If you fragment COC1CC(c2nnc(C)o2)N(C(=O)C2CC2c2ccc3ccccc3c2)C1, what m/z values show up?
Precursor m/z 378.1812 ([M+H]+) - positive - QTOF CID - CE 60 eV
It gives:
intense (30-100%) | 152.063 [C12H8+] 165.071 [C13H9+] 166.078 [C13H10+] 167.086 [C13H11+] 176.063 [C14H8+] 177.071 [C14H9+] 194.073
moderate (5-30%) | 151.055 [C12H7+]
Collision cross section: 198.9
